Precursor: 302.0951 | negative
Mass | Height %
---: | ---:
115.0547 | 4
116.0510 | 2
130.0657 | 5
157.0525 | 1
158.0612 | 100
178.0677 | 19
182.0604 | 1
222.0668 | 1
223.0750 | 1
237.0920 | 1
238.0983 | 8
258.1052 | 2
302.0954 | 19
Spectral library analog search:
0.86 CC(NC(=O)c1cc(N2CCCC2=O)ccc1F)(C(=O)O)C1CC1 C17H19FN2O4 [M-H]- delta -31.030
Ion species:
[M-H]-
Candidate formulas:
C15H14FN3O3 (+1.5 ppm), C10H23ClNO5P (+7.1 ppm), C10H20F2NO5P (-7.7 ppm); 47 CHNOPSFCl formulas within 10 ppm
Formula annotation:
C15H14FN3O3
Report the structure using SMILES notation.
O=C(O)Cn1ccc(NC(=O)C2(c3ccccc3F)CC2)n1
Instrument:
Bruker timsTOF Pro 2
CE:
stepped 20/40/60 eV
Collision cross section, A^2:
169.2
